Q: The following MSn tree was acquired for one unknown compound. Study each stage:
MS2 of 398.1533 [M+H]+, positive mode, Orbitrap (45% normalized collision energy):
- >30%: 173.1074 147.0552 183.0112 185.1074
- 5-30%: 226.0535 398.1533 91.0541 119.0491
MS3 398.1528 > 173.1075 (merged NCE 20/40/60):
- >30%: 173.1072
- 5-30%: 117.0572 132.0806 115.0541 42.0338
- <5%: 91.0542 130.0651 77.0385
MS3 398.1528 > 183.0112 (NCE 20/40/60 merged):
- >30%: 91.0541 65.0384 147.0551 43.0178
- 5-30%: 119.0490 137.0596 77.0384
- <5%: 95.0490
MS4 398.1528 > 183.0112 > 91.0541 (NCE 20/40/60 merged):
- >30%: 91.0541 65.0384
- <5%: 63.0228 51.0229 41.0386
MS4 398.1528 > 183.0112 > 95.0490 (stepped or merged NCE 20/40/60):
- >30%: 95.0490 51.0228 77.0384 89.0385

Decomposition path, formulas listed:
C21H24N3O3S+ -(C10H11NO3S)-> C11H13N2+
C21H24N3O3S+ -(C13H17N3)-> C8H7O3S+ -(CO3S)-> C7H7+
{"formula": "C21H23N3O3S", "smiles": "n1(CCNS(=O)(=O)c2ccc(C(C)=O)cc2)nc(C)c(-c2ccccc2)c1C"}
